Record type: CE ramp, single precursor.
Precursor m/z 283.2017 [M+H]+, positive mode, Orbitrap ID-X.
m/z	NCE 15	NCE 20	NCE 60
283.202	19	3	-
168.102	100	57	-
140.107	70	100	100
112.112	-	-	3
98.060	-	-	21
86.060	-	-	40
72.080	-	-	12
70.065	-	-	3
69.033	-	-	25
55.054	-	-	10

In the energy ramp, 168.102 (C9H14NO2+) starts as the base peak and 140.107 (C8H14NO+) ends as it.
{"formula": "C15H26N2O3", "smiles": "CC(C)C(C(=O)NC1CCC(O)CC1)N1CCCC1=O"}
